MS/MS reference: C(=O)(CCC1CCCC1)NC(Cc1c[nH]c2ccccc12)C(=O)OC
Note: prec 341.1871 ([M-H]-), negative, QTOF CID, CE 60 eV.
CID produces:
[116.051 2] [123.082 60] [125.097 4] [136.114 34] [152.108 48] [180.103 100]
